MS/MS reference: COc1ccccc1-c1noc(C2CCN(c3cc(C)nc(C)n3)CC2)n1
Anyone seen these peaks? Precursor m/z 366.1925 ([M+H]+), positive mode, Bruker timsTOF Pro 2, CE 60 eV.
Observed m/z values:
mz,intensity,formula
80.050,8,C5H6N+
81.058,4,C5H7N+
94.066,4,
107.061,20,C6H7N2+
108.069,100,C6H8N2+
121.076,5,C7H9N2+
122.084,14,C7H10N2+
135.092,18,C8H11N2+
136.087,63,C7H10N3+
137.095,34,
147.092,7,C9H11N2+
148.087,58,C8H10N3+
149.098,26,
150.103,17,C8H12N3+
162.103,49,C9H12N3+
176.119,21,C10H14N3+
190.134,76,C11H16N3+
